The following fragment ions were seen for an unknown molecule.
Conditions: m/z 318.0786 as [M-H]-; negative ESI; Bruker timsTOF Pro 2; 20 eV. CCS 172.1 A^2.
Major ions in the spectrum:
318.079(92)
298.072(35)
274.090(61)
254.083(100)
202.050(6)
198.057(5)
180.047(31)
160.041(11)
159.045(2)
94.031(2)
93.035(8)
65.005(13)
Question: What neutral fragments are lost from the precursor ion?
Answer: FH (hydrogen fluoride) to 298.072; CO2 (carbon dioxide) to 274.090
Question: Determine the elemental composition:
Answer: C16H14FNO5
Question: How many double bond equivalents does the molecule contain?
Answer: 10
Question: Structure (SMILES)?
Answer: O=C(c1ccc(Oc2ccccc2)o1)N1CCC(F)(C(=O)O)C1
